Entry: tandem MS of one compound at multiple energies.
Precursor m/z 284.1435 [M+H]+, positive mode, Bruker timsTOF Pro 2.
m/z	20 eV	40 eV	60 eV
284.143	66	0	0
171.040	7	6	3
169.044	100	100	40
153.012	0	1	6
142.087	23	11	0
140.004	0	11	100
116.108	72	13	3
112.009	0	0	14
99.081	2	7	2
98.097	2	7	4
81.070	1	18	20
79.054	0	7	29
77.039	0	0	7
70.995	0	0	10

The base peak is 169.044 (C7H9N2OS+) when the collision energy is low and 140.004 (C5H4N2OS+) when it is high.
Question: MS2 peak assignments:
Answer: 169.044 C7H9N2OS+; 142.087 C7H12NO2+; 140.004 C5H4N2OS+; 116.108 C6H14NO+; 112.009 C4H4N2S+; 81.070 C6H9+; 79.054 C6H7+
Question: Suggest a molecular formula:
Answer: C13H21N3O2S
Question: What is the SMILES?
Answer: CCCc1csc(NC(=O)N2CCC(CO)CC2)n1
